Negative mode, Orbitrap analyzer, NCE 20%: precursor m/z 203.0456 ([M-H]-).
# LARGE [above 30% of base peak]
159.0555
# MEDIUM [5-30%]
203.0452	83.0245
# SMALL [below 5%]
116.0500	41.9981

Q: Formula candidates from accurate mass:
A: C5H9ClN6O (+1.2 ppm), C8H10F2N2S (-2.0 ppm), C10H8N2O3 (-3.0 ppm), C5H8F4N2O2 (+3.4 ppm); 6 CHNOPSFCl formulas within 5 ppm
Q: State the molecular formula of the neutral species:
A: C10H8N2O3
Q: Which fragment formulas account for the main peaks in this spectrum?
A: 159.0555 C9H7N2O-; 83.0245 C3H3N2O-
Q: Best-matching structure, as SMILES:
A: O=C(O)c1cccc(-n2cc[nH]c2=O)c1
